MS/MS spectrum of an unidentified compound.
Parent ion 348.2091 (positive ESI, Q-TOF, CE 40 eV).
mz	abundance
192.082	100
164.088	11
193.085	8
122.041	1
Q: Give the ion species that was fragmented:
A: [M+H]+
Q: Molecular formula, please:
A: C19H26FN3O2
Q: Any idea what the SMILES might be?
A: CCC(=O)NC1CCCN(C(=O)c2ccc(N3CCCC3)c(F)c2)C1
